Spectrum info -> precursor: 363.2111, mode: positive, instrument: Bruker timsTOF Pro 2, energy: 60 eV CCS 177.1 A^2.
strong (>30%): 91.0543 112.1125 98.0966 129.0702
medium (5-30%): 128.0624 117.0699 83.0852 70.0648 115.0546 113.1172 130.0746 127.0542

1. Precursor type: [M+H]+
2. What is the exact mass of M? 362.2028
3. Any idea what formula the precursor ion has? C20H31N2O2S+
4. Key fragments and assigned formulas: 129.0702 C10H9+; 128.0624 C10H8+; 112.1125 C7H14N+; 98.0966 C6H12N+; 91.0543 C7H7+
5. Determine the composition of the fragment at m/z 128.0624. C10H8+
6. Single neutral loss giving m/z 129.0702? C10H22N2O2S
7. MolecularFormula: C20H30N2O2S
8. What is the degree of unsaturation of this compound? 7
9. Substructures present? sulfonamide; benzene ring; piperidine
10. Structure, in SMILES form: CC1CC(C)CN(S(=O)(=O)N2CC3CCCCC32c2ccccc2)C1
